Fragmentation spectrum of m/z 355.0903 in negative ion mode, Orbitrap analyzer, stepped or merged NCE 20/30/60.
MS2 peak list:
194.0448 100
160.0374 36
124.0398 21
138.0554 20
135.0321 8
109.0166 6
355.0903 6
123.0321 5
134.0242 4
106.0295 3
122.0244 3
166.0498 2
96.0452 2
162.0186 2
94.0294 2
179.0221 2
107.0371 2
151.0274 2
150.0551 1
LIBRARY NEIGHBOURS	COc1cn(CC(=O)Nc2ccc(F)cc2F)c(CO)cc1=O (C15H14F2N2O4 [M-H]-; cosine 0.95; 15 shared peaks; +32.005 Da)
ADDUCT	[M-H]-
FORMULA	C16H15F3N2O4
FRAGMENTS	194.0448 C9H8NO4-; 160.0374 C7H5F3N-; 138.0554 C7H8NO2-; 135.0321 C7H5NO2-; 124.0398 C6H6NO2-
SMILES	COc1cn(CC(=O)Nc2cccc(C(F)(F)F)c2)c(CO)cc1=O
